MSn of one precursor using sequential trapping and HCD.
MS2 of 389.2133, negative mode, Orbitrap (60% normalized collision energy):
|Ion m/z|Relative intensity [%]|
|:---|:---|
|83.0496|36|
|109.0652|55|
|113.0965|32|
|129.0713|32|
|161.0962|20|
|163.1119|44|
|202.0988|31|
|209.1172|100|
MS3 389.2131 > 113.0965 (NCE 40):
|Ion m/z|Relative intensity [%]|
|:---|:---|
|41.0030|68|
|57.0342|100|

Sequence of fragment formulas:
C20H31F2O5- -(C13H18F2O4)-> C7H13O-
- By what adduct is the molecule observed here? [M-H]-
- From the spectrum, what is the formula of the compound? C20H32F2O5
- Substance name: Prostan-1-oic acid, 16,16-difluoro-11-hydroxy-9,15-dioxo-, (11alpha)-
- SMILES: CCCCC(F)(F)C(=O)CCC1C(O)CC(=O)C1CCCCCCC(=O)O
